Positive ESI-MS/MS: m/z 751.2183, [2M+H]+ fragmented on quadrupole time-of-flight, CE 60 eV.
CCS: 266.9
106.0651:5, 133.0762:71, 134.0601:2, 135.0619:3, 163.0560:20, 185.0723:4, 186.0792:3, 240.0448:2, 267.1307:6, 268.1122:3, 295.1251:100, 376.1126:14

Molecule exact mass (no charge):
375.1053
From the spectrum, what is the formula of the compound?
C18H18FN3O3S
Which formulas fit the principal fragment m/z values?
376.1126 C18H19FN3O3S+, 133.0762 C8H9N2+, 106.0651 C7H8N+
Functional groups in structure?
amide, aniline nitrogen, sulfonamide, benzene ring, aryl fluoride
Assigned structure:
NS(=O)(=O)N1CCc2ccc(NC(=O)C3CC3c3ccccc3F)cc21
